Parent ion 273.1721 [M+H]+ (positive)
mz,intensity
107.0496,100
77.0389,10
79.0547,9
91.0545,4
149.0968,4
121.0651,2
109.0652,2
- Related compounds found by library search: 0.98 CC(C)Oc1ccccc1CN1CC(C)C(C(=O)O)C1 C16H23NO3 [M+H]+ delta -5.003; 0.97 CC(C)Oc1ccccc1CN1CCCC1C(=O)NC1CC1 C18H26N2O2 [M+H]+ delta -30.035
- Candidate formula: C15H20N4O
- What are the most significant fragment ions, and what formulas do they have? 149.0968 C10H13O+, 107.0496 C7H7O+, 91.0545 C7H7+, 79.0547 C6H7+, 77.0389 C6H5+
- Which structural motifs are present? tertiary amine, benzene ring
- Compound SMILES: CC(C)Oc1ccccc1CN1CC(n2ccnn2)C1
- Known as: 1-(1-{[2-(propan-2-yloxy)phenyl]methyl}azetidin-3-yl)-1H-1,2,3-triazole
- Instrument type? Bruker timsTOF Pro 2
- Collision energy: 40 eV
- Collision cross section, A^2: 164.4
